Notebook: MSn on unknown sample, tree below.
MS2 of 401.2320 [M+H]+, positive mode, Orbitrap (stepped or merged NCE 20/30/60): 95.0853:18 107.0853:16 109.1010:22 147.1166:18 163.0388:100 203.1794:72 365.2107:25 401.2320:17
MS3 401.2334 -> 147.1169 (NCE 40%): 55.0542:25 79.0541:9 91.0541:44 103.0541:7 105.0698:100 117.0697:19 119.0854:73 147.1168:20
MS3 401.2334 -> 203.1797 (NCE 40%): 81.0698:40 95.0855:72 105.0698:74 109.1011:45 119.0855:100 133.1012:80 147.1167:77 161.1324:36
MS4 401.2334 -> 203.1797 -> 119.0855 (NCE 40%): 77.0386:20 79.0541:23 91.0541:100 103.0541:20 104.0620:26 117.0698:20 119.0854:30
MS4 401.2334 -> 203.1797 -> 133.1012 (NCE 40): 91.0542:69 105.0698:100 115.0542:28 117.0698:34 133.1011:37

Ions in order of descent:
C24H33O5+ -(C13H18O5)-> C11H15+
C24H33O5+ -(C9H10O5)-> C15H23+ -(C6H12)-> C9H11+
C24H33O5+ -(C9H10O5)-> C15H23+ -(C5H10)-> C10H13+
Formula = C24H32O5
Np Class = Shikimates and Phenylpropanoids; Coumarins; Simple coumarins
Smiles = CC1(O)CCC2C(C)(C)C(O)CCC2(C)C1COc1ccc2ccc(=O)oc2c1
Name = 7-[(2,6-dihydroxy-2,5,5,8a-tetramethyl-3,4,4a,6,7,8-hexahydro-1H-naphthalen-1-yl)methoxy]chromen-2-one
Main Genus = Ferula
